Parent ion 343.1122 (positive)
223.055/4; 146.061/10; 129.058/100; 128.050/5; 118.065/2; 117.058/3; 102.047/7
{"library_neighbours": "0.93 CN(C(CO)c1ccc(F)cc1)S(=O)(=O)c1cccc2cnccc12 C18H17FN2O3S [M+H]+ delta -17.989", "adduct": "[M+H]+", "formula": "C18H18N2O3S", "precursor_ion": "C18H19N2O3S+", "smiles": "CN(C(CO)c1ccccc1)S(=O)(=O)c1cccc2cnccc12", "name": "N-(2-hydroxy-1-phenylethyl)-N-methylisoquinoline-5-sulfonamide", "instrument": "Bruker timsTOF Pro 2", "collision_energy": "60 eV", "ccs": "180.1"}
